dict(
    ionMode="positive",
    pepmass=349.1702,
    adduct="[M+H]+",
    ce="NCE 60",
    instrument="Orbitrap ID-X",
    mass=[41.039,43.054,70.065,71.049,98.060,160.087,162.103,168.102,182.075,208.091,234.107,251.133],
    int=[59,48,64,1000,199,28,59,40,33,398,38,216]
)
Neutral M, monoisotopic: 348.1620. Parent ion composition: C17H25N4O2S+. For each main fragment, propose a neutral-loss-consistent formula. 251.133 C12H19N4S+, 208.091 C10H14N3S+, 71.049 C4H7O+. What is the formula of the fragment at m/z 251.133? C12H19N4S+. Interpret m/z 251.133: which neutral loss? C5H6O2. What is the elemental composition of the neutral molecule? C17H24N4O2S. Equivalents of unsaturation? 8. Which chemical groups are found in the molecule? amide, aniline nitrogen, thioether, piperazine, pyrimidine. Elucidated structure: CSc1nc(C2CC2)cc(N2CCN(C(=O)C3CCCO3)CC2)n1. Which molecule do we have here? 4-cyclopropyl-2-(methylsulfanyl)-6-[4-(oxolane-2-carbonyl)piperazin-1-yl]pyrimidine.
